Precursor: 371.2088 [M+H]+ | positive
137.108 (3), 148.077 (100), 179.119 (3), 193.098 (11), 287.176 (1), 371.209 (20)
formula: C20H26N4O3
smiles: C1CCCCC(NC(=O)CN2CCOc3ccccc32)(c2noc(C)n2)C1
name: 2-(3,4-dihydro-2H-1,4-benzoxazin-4-yl)-N-[1-(5-methyl-1,2,4-oxadiazol-3-yl)cycloheptyl]acetamide
instrument: Bruker timsTOF Pro 2
collision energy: 20 eV
ccs: 190.0
